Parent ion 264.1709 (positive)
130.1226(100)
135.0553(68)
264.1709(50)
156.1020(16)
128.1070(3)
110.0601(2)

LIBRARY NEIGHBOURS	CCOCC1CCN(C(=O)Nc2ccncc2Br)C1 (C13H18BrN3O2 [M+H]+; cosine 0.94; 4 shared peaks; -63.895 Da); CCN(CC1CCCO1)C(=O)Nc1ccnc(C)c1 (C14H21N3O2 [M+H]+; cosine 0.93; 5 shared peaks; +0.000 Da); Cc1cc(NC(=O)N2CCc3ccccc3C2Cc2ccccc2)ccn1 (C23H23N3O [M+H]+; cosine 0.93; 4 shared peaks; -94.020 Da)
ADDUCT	[M+H]+
FORMULA	C14H21N3O2
PRECURSOR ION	C14H22N3O2+
FRAGMENTS	156.1020 C8H14NO2+; 135.0553 C7H7N2O+; 130.1226 C7H16NO+; 128.1070 C7H14NO+
SMILES	CCN(CC1CCCO1)C(=O)Nc1ccncc1C
INSTRUMENT	Orbitrap ID-X
COLLISION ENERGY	20% (normalized)
